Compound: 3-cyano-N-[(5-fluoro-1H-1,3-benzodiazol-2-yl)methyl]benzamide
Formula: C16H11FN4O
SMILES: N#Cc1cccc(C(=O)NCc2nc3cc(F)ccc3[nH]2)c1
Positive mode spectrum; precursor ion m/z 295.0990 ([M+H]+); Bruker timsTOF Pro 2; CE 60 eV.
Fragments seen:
big peaks (above 30% of base peak) | 95.030 102.034 122.041 149.052
mid-size peaks (5-30%) | 74.016 75.023 123.040 130.029 130.041
small peaks (below 5%) | 76.019 108.024 120.045 137.052
